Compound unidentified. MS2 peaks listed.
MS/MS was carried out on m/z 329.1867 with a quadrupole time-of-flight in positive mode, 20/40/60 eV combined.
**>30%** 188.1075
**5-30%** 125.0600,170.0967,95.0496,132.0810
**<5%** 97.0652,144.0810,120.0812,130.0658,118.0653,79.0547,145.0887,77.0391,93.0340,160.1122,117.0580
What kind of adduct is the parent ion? [M+H]+
What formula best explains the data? C19H24N2O3
Structural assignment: COCC(NC(C)c1cccc(N2CCCC2=O)c1)c1ccco1
